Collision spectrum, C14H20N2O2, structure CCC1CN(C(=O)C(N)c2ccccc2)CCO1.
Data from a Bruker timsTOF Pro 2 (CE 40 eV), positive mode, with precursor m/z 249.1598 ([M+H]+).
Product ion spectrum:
204.1389	100 = C13H18NO+,
91.0549	78 = C7H7+,
105.0705	69,
106.0658	59 = C7H8N+,
79.0554	19 = C6H7+,
132.0814	16 = C9H10N+,
77.0396	8 = C6H5+,
103.0550	7 = C8H7+,
116.1077	5 = C6H14NO+,
117.0577	5 = C8H7N+,
118.0658	3 = C8H8N+
